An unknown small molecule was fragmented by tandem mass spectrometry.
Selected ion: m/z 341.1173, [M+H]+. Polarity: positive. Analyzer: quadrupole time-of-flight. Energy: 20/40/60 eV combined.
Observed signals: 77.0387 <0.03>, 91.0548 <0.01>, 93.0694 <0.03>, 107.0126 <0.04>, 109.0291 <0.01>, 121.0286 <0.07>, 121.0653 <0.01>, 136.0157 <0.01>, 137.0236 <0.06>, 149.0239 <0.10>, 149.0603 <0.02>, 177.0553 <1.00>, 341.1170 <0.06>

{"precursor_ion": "C15H21N2O5S+", "diagnostic_ions": "77.0387 = phenyl", "formula": "C15H20N2O5S", "rdbe": "7", "smiles": "CS(=O)(=O)N1CCN(C(=O)c2ccc3c(c2)OCCCO3)CC1"}
